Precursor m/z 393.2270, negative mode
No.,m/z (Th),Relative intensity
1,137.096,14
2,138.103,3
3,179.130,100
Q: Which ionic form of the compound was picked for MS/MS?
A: [M+HCOO]-
Q: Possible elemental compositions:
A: C16H33ClN4O2 (-1.2 ppm), C21H32O4 (-3.6 ppm), C17H28N6O2 (+4.1 ppm), C12H29ClN10 (+6.5 ppm); 22 CHNOPSFCl formulas within 10 ppm
Q: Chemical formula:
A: C17H28N6O2
Q: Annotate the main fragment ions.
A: 179.130 C9H15N4-
Q: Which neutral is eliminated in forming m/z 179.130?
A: C9H14N2O4
Q: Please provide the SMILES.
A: CC(C)N1CCC(NC(=O)N2CCn3c(nnc3C(C)(C)C)C2)C1=O
Q: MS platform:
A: Bruker timsTOF Pro 2
Q: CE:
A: 40 eV
Q: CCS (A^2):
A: 200.8
